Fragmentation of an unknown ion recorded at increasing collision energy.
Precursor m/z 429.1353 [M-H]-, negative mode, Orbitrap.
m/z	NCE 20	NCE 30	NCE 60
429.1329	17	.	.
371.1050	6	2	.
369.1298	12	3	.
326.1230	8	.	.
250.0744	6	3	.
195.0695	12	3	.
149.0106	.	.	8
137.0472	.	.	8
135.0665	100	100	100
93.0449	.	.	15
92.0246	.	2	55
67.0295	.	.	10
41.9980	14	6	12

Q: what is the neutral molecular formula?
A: C19H22N6O4S
Q: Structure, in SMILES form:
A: COc1ccc(NC(=O)Cn2nc3nc(N4CCSCC4)ccn3c2=O)cc1OC
Q: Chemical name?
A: N-(3,4-DIMETHOXYPHENYL)-2-[3-OXO-7-(THIOMORPHOLIN-4-YL)-2H,3H-[1,2,4]TRIAZOLO[4,3-A]PYRIMIDIN-2-YL]ACETAMIDE
